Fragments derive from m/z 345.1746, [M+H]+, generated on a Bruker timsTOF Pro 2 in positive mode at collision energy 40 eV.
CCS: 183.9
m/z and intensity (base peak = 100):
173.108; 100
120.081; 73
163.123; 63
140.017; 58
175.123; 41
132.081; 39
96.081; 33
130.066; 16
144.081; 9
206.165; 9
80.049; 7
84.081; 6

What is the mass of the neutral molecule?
344.1671
What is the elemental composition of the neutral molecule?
C18H24N4OS
Deduced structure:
Cc1cscc1NC(=O)N(C)CC1CCN(C)C1c1cccnc1
